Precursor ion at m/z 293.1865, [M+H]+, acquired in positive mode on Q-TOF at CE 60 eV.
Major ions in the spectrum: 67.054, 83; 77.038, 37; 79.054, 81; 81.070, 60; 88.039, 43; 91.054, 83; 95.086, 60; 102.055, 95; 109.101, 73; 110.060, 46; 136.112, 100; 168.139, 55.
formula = C16H24N2O3
smiles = C1C2CCCCC2N(Cc2ncc(CC)o2)C1C(=O)OC
name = methyl 1-[(5-ethyl-1,3-oxazol-2-yl)methyl]-octahydro-1H-indole-2-carboxylate
